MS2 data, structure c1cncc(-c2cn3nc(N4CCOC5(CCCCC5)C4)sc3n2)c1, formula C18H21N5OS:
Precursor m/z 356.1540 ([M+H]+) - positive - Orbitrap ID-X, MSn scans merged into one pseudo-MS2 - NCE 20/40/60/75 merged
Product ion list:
mz: 51.0229, intensity: 14; mz: 63.0229, intensity: 11; mz: 64.0307, intensity: 14; mz: 78.0337, intensity: 7; mz: 91.0416, intensity: 23; mz: 105.0446, intensity: 39; mz: 118.0525, intensity: 100; mz: 149.0168, intensity: 9; mz: 176.0278, intensity: 28; mz: 203.0387, intensity: 12; mz: 230.0497, intensity: 30; mz: 356.1537, intensity: 47
